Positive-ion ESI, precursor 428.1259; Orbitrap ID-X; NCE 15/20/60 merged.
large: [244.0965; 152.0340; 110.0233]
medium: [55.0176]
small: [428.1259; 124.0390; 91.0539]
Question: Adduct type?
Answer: [M+H]+
Question: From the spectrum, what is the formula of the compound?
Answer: C23H22ClNO5
Question: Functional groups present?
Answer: ester, imide, ketone, benzene ring, aryl chloride
Question: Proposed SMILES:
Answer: CC(OC(=O)CCN1C(=O)C2C3C=CC(C4CC34)C2C1=O)C(=O)c1cccc(Cl)c1
